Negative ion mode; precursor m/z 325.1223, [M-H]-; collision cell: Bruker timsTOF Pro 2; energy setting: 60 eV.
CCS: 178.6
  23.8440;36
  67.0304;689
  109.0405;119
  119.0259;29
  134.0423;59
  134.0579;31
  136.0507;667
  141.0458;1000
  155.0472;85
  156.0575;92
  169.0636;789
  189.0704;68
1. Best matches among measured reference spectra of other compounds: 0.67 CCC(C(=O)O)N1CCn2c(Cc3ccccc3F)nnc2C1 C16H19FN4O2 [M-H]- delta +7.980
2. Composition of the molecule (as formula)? C16H15FN6O
3. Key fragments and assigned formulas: 141.0458 C9H5N2-; 136.0507 C6H6N3O-; 134.0579 C6H6N4-; 109.0405 C5H5N2O-; 67.0304 C3H3N2-
4. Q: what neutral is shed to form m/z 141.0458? C7H9FN4O
5. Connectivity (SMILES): n1[nH]ccc1C(=O)N1CCn2c(Cc3ccccc3F)nnc2C1
